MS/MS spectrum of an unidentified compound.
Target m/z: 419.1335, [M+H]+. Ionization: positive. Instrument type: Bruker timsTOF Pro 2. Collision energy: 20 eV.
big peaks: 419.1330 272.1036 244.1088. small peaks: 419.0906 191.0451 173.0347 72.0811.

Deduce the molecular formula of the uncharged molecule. C20H17F3N4O3
In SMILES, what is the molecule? CCCN(CC(=O)Nc1ccc(F)c(F)c1F)C(=O)c1n[nH]c(=O)c2ccccc12
